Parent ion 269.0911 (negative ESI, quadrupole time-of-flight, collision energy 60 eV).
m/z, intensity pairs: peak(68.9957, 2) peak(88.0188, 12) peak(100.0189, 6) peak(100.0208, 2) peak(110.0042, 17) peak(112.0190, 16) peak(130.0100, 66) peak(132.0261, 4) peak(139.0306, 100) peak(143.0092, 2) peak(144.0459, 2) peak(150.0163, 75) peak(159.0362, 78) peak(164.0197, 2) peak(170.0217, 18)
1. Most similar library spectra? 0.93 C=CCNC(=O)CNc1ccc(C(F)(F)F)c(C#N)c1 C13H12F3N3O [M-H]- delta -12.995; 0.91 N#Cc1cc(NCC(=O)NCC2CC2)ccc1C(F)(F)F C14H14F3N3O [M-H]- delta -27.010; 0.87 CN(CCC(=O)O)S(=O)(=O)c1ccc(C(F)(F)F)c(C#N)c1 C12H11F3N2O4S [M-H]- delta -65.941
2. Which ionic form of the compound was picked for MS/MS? [M-H]-
3. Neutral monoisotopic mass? 270.0980
4. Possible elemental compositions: C13H13F3N2O (+1.4 ppm), C9H15N6O2P (-3.8 ppm), C8H16F2N4O2S (+8.0 ppm), C7H16ClFN6O2 (-8.7 ppm); 28 CHNOPSFCl formulas within 10 ppm
5. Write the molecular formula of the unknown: C13H13F3N2O
6. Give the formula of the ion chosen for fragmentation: C13H12F3N2O-
7. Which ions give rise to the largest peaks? 170.0217 C8H3F3N-, 159.0362 C9H4FN2-, 150.0163 C8H2F2N-, 139.0306 C9H3N2-, 130.0100 C8HFN-
8. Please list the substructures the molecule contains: alcohol, aniline nitrogen, nitrile, benzene ring, trifluoromethyl
9. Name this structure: 3-[(2-cyclopropyl-2-hydroxyethyl)amino]-4-(trifluoromethyl)benzonitrile
10. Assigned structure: N#Cc1ccc(C(F)(F)F)c(NCC(O)C2CC2)c1
